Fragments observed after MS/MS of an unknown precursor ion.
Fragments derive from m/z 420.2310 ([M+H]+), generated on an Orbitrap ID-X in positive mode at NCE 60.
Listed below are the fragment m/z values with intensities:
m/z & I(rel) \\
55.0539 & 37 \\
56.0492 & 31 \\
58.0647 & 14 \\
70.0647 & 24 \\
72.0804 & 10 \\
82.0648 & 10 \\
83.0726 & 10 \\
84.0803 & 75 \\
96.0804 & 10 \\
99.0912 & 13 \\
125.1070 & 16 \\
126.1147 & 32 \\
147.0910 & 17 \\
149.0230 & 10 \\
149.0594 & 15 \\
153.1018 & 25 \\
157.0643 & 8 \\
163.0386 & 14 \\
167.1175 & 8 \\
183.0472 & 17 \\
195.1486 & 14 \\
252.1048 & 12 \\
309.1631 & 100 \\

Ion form [M+H]+; neutral M computed as 420.2310 - 1.0073 = 419.2237.
Candidate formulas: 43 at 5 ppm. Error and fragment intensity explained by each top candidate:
C17H34ClN7OS +0.8 ppm, 94%
C14H29N9O6 -0.8 ppm, 94%
C16H34N7O2PS +1.2 ppm, 94%
C22H33N3O3S -1.3 ppm, 100%
C19H34FN3O4S -4.0 ppm, 94%
Assigned: C22H33N3O3S; ppm error -1.3; rings + double bonds 8.
The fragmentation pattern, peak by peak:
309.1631 C16H25N2O2S+, loss of C6H9NO
126.1147 C7H14N2+, loss of C15H20NO3S
84.0803 C5H10N+, loss of C17H24N2O3S
56.0492 C3H6N+, loss of C19H28N2O3S
55.0539 C4H7+, loss of C18H27N3O3S
Output: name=1-(CYCLOPROPYLMETHYL)-3-[4-(4-PROPYLBENZENESULFONYL)-1,4-DIAZEPAN-1-YL]PYRROLIDIN-2-ONE; formula=C22H33N3O3S; smiles=CCCc1ccc(S(=O)(=O)N2CCCN(C3CCN(CC4CC4)C3=O)CC2)cc1
Other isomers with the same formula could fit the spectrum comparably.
